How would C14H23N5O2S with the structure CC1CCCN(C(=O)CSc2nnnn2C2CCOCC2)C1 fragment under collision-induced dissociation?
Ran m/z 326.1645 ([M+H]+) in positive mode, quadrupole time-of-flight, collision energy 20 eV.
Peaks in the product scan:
100.113 (15, C6H14N+), 130.070 (41, C6H12NS+), 143.003 (3, C3H3N4OS+), 172.080 (100, C8H14NOS+), 174.078 (6), 227.060 (22, C8H11N4O2S+), 242.107 (7, C9H16N5OS+), 326.165 (49, C14H24N5O2S+)
Ion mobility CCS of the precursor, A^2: 179.1
